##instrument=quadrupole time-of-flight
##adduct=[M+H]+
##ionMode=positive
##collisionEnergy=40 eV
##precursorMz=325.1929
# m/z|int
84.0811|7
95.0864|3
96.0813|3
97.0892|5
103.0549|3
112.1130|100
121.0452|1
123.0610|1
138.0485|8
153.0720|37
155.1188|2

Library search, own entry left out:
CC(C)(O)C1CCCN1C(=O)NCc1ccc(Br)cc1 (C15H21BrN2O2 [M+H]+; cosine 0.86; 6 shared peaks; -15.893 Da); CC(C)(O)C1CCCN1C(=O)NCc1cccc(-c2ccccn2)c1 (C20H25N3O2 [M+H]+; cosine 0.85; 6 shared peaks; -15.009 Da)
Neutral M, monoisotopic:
324.1849
Top-ranked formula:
C17H25FN2O3
Which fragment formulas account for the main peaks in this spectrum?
153.0720 C9H10FO+, 138.0485 C8H7FO+, 112.1130 C7H14N+, 97.0892 C6H11N+, 84.0811 C5H10N+
Which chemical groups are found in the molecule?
alcohol, methoxy, urea, benzene ring, pyrrolidine, aryl fluoride
Structure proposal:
COc1cc(C(C)NC(=O)N2CCCC2C(C)(C)O)ccc1F
